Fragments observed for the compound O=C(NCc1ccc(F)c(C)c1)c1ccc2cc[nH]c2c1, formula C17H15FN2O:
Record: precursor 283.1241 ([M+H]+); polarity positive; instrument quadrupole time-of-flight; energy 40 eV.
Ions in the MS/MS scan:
77.039:5[C6H5+] 103.055:7[C8H7+] 116.050:3[C8H6N+] 123.061:100[C8H8F+] 144.045:8[C9H6NO+]
Collision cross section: 170.3
